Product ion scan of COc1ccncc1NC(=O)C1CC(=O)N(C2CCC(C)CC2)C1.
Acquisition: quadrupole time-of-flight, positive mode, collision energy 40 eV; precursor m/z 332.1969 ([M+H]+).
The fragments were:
97.1015   4 "C7H13+"
125.0714   100 "C6H9N2O+"
126.1281   4 "C8H16N+"
161.0716   18 "C9H9N2O+"
179.0822   14 "C9H11N2O2+"
207.0770   48 "C10H11N2O3+"
218.0927   3 "C11H12N3O2+"
314.1871   3 "C18H24N3O2+"
